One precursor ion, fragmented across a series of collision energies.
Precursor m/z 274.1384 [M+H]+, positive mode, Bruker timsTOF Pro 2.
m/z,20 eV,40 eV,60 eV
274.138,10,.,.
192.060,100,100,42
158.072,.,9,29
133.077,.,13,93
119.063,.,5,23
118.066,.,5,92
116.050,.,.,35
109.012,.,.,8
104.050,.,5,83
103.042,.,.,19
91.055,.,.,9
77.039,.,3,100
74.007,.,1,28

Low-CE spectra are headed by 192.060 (C9H10N3S+); high-CE spectra are headed by 77.039 (C6H5+).
{"fragments": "192.060 C9H10N3S+; 158.072 C9H8N3+; 77.039 C6H5+", "formula": "C15H19N3S", "smiles": "Cn1c(SCC2(C)CCC2)nnc1-c1ccccc1"}
